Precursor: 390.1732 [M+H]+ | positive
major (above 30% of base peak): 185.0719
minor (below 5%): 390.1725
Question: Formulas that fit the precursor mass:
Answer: C22H20FN5O (+1.9 ppm), C23H29Cl2N (-4.6 ppm), C15H29F2NO6S (-6.3 ppm); 88 CHNOPSFCl formulas within 10 ppm
Question: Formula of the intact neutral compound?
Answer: C22H20FN5O
Question: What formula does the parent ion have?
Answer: C22H21FN5O+
Question: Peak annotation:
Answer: 185.0719 C11H9N2O+
Question: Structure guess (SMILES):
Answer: Cc1ccn(-c2ccccc2C(=O)NCCc2ccn(-c3ccc(F)cc3)n2)n1
Question: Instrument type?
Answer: Bruker timsTOF Pro 2
Question: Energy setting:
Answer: 20 eV
Question: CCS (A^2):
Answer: 185.2
